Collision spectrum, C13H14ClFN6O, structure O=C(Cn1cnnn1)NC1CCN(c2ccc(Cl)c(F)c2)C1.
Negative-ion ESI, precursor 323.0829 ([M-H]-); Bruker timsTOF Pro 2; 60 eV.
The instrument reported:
98.037/100
138.069/10
140.049/13 "C10H6N-"
142.064/6
144.003/35 "C6H4ClFN-"
151.005/2
158.018/30 "C7H6ClFN-"
